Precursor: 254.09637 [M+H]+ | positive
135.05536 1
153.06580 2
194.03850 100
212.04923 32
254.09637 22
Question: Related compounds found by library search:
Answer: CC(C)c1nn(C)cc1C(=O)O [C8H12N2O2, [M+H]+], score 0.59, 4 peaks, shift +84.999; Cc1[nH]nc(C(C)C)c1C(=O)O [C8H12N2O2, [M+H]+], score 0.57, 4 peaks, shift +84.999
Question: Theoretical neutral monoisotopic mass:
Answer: 253.0885
Question: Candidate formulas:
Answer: C11H12F5N (+0.4 ppm), C11H15N3O2S (+2.4 ppm), C9H17FNO4P (+4.6 ppm); 11 CHNOPSFCl formulas within 5 ppm
Question: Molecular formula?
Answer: C11H15N3O2S
Question: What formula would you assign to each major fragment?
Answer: 212.04923 C8H10N3O2S+, 194.03850 C8H8N3OS+
Question: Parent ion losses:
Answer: C3H6 (propene) to 212.04923
Question: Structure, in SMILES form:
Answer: C(C)(C)OCCn1c(=S)[nH]c(=O)c2[nH]ccc21
Question: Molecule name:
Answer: Verdiperstat
Question: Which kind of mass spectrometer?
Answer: Orbitrap ID-X
Question: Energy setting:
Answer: NCE 20
